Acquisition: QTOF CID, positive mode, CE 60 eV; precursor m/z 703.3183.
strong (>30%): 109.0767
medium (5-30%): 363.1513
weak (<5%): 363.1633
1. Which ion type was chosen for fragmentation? [2M+Na]+
2. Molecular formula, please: C17H20N6O2
3. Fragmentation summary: 109.0767 C6H9N2+
4. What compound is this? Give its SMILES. Cc1cc(C)nc(-n2cc(C(=O)OCCCn3cccn3)c(C)n2)n1
